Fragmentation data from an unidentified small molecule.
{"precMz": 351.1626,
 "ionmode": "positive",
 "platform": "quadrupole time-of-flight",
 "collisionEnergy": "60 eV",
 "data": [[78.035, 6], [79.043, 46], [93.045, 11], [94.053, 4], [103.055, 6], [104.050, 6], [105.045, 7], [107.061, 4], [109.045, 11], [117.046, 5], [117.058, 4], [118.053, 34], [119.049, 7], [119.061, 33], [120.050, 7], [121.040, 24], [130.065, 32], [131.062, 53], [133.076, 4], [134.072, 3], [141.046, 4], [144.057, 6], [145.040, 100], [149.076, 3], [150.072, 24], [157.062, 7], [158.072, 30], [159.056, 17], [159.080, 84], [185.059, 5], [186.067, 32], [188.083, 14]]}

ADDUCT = [M+H]+
FORMULA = C20H19FN4O
SMILES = c1cnccc1-n1ncc(C(=O)N2CCc3cccc(F)c3C2C)c1C
